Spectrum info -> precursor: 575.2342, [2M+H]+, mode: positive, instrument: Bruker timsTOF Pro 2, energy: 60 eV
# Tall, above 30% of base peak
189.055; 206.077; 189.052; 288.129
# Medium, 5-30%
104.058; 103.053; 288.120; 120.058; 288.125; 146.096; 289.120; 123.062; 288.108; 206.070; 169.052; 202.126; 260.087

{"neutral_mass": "287.1133", "formula": "C14H16F3NO2", "rdbe": "6", "smiles": "O=C(NCCc1ccc(OC(F)(F)F)cc1)C1CCC1"}
